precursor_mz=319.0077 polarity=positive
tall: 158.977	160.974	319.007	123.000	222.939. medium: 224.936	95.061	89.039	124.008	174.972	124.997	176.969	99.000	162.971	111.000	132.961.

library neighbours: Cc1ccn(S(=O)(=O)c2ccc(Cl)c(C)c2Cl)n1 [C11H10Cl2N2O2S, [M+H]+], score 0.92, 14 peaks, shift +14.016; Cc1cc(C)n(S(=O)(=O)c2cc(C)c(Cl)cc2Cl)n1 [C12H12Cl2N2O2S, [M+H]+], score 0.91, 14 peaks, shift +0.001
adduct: [M+H]+
formula: C12H12Cl2N2O2S
groups: benzene ring; imidazole; aryl chloride
name: 1-(2,4-dichloro-3-methylbenzenesulfonyl)-2-ethyl-1H-imidazole
smiles: CCc1nccn1S(=O)(=O)c1ccc(Cl)c(C)c1Cl
instrument: Bruker timsTOF Pro 2
collision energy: 20/40/60 eV combined
ccs: 161.8
